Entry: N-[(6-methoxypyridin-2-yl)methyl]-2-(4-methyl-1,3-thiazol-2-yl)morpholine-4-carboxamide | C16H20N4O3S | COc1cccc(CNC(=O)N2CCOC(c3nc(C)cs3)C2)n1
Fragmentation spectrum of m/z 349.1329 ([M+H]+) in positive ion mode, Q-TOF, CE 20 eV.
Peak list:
114.038  0.064 = C5H8NS+
122.060  0.097 = C7H8NO+
165.067  1.000 = C8H9N2O2+
185.075  0.524 = C8H13N2OS+
349.134  0.075 = C16H21N4O3S+
Ion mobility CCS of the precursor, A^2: 175.6
